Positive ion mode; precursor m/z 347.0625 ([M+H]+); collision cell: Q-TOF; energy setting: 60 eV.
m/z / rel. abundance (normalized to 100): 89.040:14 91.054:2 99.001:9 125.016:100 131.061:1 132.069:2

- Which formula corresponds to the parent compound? C17H15ClN2O2S
- Key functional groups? benzene ring; aryl chloride
- Deduced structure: c1ccc(C)cc1-c1noc(CS(=O)Cc2ccccc2Cl)n1
